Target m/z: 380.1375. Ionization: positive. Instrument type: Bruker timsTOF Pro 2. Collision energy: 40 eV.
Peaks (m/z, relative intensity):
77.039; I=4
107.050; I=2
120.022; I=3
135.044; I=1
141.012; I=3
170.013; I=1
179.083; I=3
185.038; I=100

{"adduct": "[M+H]+", "formula": "C18H22ClN3O4", "smiles": "COc1cc(CNC(=O)c2n[nH]c3c2CC(C)OC3C)cc(Cl)c1OC"}
